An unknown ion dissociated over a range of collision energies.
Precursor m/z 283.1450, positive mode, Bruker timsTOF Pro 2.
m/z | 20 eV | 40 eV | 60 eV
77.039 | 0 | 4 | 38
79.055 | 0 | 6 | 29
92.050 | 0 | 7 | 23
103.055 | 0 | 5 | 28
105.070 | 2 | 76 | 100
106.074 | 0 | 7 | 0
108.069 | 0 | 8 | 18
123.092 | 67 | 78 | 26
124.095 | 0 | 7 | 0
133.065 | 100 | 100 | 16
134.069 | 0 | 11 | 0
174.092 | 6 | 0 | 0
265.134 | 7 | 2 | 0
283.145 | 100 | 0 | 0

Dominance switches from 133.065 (C9H9O+) to 105.070 (C8H9+) across the collision energy range.
Adduct	[M+H]+
Fragments	133.065 C9H9O+, 123.092 C7H11N2+, 108.069 C6H8N2+, 105.070 C8H9+, 103.055 C8H7+, 92.050 C6H6N+, 79.055 C6H7+, 77.039 C6H5+
Formula	C17H18N2O2
Smiles	Cc1cccc(N(C)C(=O)C2CCOc3ccccc32)n1
